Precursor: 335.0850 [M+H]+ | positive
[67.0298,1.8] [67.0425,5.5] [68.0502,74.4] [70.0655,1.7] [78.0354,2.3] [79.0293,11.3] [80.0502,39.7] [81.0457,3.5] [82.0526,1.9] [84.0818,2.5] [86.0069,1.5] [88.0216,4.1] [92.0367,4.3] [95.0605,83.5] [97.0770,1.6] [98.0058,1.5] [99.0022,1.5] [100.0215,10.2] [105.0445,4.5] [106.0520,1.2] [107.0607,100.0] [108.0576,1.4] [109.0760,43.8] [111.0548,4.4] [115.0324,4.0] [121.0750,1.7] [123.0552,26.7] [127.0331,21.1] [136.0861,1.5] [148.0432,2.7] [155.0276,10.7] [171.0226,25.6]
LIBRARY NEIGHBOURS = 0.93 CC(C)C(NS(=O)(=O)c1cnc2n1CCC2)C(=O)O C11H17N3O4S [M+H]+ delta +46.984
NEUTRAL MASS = 334.0769
CANDIDATE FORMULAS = C17H8F2N6 (-0.4 ppm), C11H18N4O4S2 (+2.3 ppm), C9H15FN8OS2 (-5.1 ppm), C11H21ClF2N2OS2 (+7.6 ppm); 99 CHNOPSFCl formulas within 10 ppm
FORMULA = C11H18N4O4S2
FRAGMENTS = 171.0226 C6H7N2O2S+, 127.0331 C5H7N2S+, 109.0760 C6H9N2+, 107.0607 C6H7N2+, 95.0605 C5H7N2+, 80.0502 C5H6N+, 79.0293 C4H3N2+, 68.0502 C4H6N+
SMILES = O=S(=O)(NCCN1CCCS1(=O)=O)c1cnc2n1CCC2
INSTRUMENT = Bruker timsTOF Pro 2
COLLISION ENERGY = 60 eV
